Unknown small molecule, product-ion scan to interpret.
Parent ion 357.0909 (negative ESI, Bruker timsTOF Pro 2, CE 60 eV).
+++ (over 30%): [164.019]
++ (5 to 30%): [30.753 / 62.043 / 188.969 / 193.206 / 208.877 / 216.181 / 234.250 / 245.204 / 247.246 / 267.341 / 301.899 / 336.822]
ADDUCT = [M-H]-
FORMULA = C18H18N2O4S
GROUPS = carboxylic acid, amide, lactam, benzene ring, thiophene
NAME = 3-({[1-methyl-5-oxo-2-(thiophen-2-yl)pyrrolidin-3-yl]formamido}methyl)benzoic acid
SMILES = CN1C(=O)CC(C(=O)NCc2cccc(C(=O)O)c2)C1c1cccs1
